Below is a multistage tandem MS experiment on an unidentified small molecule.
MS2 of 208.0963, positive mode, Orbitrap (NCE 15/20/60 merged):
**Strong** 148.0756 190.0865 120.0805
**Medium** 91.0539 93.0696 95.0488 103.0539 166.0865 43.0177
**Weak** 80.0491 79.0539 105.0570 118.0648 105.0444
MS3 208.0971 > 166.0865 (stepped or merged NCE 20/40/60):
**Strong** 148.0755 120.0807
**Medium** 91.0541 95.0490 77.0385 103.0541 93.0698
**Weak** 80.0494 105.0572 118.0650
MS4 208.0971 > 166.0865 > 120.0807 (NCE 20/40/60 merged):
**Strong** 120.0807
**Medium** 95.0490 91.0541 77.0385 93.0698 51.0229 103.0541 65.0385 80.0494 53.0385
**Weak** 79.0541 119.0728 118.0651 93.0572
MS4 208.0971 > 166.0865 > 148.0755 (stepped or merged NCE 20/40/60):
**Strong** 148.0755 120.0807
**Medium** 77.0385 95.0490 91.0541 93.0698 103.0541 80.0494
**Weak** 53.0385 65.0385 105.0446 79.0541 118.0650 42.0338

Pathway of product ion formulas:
C11H14NO3+ -(C2H2O)-> C9H12NO2+ -(CH2O2)-> C8H10N+
C11H14NO3+ -(C2H2O)-> C9H12NO2+ -(H2O)-> C9H10NO+
{"adduct": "[M+H]+", "formula": "C11H13NO3", "smiles": "N(C(C)=O)c1c(C)cc(C)cc1C(=O)O"}
